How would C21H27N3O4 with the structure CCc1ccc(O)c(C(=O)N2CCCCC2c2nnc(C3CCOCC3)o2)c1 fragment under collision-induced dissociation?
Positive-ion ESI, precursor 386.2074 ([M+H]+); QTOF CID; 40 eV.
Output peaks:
# tall (over 30%)
84.0813 [C5H10N+] / 149.0599 [C9H9O2+]
# medium (5 to 30%)
155.0814 [C7H11N2O2+]
Ion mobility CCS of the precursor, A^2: 199.9
